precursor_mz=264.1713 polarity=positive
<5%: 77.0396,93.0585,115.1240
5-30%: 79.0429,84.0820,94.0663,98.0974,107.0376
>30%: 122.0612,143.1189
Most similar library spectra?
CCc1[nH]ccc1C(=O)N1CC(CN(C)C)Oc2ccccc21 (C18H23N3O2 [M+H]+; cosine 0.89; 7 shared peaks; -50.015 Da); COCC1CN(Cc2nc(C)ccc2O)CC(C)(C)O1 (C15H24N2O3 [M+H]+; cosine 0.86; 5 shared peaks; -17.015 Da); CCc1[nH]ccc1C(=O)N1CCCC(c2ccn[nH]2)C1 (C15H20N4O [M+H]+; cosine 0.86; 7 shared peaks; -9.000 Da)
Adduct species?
[M+H]+
Which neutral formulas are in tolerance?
C7H21N9S (-0.1 ppm), C14H21N3O2 (+2.5 ppm), C9H22ClN7 (+5.7 ppm); 7 CHNOPSFCl formulas within 10 ppm
Neutral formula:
C14H21N3O2
Fragmentation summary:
143.1189 C7H15N2O+, 122.0612 C7H8NO+, 84.0820 C5H10N+
Proposed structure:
C1CCCNC(=O)C1N(C)C(=O)c1cc[nH]c1CC
Putative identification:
2-ethyl-N-methyl-N-(2-oxoazepan-3-yl)-1H-pyrrole-3-carboxamide
Instrument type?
Bruker timsTOF Pro 2
Collision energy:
20/40/60 eV combined
